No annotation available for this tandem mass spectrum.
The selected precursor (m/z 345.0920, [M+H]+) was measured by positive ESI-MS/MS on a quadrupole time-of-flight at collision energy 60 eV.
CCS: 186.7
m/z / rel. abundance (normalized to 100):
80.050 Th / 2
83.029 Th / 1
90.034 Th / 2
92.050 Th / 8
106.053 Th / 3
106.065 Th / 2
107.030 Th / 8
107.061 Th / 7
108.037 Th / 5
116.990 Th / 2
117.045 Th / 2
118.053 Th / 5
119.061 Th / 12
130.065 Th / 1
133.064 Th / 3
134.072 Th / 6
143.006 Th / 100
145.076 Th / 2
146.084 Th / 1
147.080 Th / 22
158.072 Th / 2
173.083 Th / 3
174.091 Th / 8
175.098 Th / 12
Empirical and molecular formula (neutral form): C17H14ClFN4O. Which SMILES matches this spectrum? Cc1nc(-c2cccc(NC(=O)Cc3ccc(F)cc3Cl)c2)n[nH]1.
